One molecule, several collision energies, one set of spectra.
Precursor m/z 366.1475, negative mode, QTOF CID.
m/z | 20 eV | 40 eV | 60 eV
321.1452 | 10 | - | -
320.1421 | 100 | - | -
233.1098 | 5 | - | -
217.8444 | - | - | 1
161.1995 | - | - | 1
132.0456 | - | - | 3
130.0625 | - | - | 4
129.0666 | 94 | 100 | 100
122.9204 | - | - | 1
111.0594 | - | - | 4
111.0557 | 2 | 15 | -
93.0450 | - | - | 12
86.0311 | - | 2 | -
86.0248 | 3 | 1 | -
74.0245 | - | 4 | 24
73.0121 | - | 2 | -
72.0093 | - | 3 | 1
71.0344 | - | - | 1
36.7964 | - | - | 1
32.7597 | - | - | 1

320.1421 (C16H19FN3O3-) dominates at low energy and 129.0666 (C5H9N2O2-) at high energy.
Adduct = [M+HCOO]-
Formula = C16H20FN3O3
Smiles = NC(=O)C1CN(C(=O)NC2CC(c3cccc(F)c3)C2)CCO1
Name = N4-[(1r,3r)-3-(3-fluorophenyl)cyclobutyl]morpholine-2,4-dicarboxamide
